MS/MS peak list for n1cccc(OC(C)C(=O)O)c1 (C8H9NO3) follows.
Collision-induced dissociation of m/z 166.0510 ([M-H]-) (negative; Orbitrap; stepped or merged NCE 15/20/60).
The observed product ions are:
66.0344:9 71.0133:11 94.0293:100 122.0606:2 166.0505:6
